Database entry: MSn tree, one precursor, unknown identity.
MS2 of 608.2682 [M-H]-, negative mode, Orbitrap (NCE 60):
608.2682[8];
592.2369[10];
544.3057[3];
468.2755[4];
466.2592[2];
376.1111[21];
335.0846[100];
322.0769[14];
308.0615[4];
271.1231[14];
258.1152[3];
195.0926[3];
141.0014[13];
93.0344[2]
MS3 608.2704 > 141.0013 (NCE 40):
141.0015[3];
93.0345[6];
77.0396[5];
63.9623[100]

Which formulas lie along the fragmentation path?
C35H38N5O3S- -(C29H33N5O)-> C6H5O2S-
formula	C35H39N5O3S
smiles	CCn1c(CCCc2ccc(-c3ccc(NS(=O)(=O)c4ccccc4)cn3)cc2)nn(Cc2ccc(C(C)(C)C)cc2)c1=O
